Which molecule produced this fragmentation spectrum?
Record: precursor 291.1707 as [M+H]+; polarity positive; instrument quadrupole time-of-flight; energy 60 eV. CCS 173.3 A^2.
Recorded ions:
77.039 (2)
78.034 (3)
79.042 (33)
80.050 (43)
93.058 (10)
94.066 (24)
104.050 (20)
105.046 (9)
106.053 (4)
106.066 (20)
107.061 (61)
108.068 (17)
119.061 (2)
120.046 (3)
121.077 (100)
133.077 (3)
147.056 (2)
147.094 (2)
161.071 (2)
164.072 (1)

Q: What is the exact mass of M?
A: 290.1630
Q: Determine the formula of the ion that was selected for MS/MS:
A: C16H23N2O3+
Q: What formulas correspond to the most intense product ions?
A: 121.077 C7H9N2+, 107.061 C6H7N2+, 80.050 C5H6N+
Q: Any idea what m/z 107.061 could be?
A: C6H7N2+
Q: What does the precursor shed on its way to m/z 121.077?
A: C9H14O3
Q: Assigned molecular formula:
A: C16H22N2O3
Q: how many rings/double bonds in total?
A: 7
Q: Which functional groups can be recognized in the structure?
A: ester; amide; methoxy; pyridine
Q: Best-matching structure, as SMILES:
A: C=C(C)CC(C)C(=O)NC(CC(=O)OC)c1ccncc1
